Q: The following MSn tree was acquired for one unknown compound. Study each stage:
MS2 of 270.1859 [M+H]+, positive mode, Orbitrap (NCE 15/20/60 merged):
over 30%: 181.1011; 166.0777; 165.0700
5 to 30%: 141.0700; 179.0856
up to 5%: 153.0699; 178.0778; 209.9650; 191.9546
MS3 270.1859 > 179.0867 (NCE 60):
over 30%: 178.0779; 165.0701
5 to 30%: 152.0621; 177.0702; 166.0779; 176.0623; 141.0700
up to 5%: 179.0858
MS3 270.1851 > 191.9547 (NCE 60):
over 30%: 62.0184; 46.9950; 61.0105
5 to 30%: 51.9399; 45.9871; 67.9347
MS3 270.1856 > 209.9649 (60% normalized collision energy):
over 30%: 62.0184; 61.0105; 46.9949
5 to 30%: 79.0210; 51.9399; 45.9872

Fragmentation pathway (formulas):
C18H24NO+ -(C4H13NO)-> C14H11+
Formula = C18H23NO
Smiles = Cc1ccccc1C(OCCN(C)C)c1ccccc1
Name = Lopac-O-3752
